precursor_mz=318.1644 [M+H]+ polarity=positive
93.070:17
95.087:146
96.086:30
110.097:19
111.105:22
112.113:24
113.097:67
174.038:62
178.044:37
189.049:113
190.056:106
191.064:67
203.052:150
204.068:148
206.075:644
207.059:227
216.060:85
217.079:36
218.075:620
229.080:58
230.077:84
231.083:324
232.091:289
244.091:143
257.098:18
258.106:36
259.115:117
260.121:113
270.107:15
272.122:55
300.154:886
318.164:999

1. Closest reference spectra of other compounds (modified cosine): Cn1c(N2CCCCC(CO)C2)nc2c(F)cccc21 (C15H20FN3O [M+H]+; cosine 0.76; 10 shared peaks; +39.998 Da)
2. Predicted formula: C17H23N3OS
3. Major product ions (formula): 300.154 C17H22N3S+, 232.091 C12H14N3S+, 218.075 C11H12N3S+, 206.075 C10H12N3S+, 95.087 C7H11+
4. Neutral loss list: H2O (water) to 300.154
5. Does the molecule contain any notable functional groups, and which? alcohol, pyrrolidine, thiophene, pyrimidine
6. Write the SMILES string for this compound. CC(C)(O)C1CCCN1c1ncnc2sc3c(c12)CCCC3
7. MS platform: Bruker timsTOF Pro 2
8. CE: 40 eV
9. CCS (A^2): 175.1
